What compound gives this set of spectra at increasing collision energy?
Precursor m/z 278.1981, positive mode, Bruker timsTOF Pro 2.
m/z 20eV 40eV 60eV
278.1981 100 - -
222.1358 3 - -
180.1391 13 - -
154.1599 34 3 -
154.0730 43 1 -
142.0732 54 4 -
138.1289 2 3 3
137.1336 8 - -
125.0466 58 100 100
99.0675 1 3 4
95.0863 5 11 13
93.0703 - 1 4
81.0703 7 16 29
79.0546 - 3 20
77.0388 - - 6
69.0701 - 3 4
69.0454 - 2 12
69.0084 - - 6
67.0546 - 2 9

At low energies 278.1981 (C14H24N5O+) dominates the spectrum; 125.0466 (C4H5N4O+) does so at high energies.
Q: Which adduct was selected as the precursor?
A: [M+H]+
Q: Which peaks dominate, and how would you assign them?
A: 180.1391 C11H18NO+, 154.1599 C10H20N+, 154.0730 C5H8N5O+, 142.0732 C4H8N5O+, 125.0466 C4H5N4O+, 95.0863 C7H11+, 81.0703 C6H9+, 79.0546 C6H7+
Q: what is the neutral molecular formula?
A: C14H23N5O
Q: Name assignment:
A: N-(1-methyl-1H-1,2,3-triazol-4-yl)-1-(propan-2-yl)-2-azaspiro[3.4]octane-2-carboxamide
Q: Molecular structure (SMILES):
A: CC(C)C1N(C(=O)Nc2cn(C)nn2)CC12CCCC2
